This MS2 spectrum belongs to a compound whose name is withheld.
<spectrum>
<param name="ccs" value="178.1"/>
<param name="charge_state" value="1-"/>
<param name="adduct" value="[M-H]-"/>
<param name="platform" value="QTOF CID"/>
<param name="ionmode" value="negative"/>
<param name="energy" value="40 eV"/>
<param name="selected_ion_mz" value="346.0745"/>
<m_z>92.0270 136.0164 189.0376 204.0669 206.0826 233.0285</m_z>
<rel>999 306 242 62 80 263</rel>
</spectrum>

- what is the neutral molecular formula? C17H17NO5S
- Functional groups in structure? carboxylic acid; amide; benzene ring; morpholine; thiophene
- Putative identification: 4-{3-[(thiophen-2-yl)methoxy]benzoyl}morpholine-3-carboxylic acid
- Please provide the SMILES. O=C(O)C1COCCN1C(=O)c1cccc(OCc2cccs2)c1
